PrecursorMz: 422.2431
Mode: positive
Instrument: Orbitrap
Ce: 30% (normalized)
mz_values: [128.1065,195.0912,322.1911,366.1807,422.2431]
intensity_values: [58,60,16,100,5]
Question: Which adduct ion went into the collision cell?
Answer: [M+H]+
Question: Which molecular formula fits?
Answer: C25H31N3O3
Question: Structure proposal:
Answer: CC(C)(C)OC(=O)N1CCC(C(CO)n2c(-c3ccccc3)nc3ccccc32)CC1
